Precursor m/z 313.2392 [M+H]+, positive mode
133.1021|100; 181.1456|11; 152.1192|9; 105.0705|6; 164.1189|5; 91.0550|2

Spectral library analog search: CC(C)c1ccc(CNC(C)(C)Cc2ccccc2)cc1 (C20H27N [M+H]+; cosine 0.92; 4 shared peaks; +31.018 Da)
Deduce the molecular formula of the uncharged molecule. C19H28N4
Write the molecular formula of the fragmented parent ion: C19H29N4+
Fragment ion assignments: 181.1456 C9H17N4+, 152.1192 C8H14N3+, 133.1021 C10H13+
Neutral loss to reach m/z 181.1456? C10H12
So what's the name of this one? (2-{5H,6H,7H,8H,9H-[1,2,4]triazolo[4,3-a]azepin-3-yl}ethyl)[(2,4,6-trimethylphenyl)methyl]amine
Give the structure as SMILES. Cc1cc(C)c(CNCCc2nnc3n2CCCCC3)c(C)c1
Instrument: Bruker timsTOF Pro 2
Collision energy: 40 eV
Collision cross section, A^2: 180.3
